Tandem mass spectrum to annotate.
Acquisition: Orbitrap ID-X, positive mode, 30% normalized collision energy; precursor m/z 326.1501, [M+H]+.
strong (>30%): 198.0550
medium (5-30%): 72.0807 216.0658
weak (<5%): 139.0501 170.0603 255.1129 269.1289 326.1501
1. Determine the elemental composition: C18H19N3O3
2. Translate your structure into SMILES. CC1CN(C(=O)c2cccc(Oc3ccccn3)c2)CC(=O)N1C
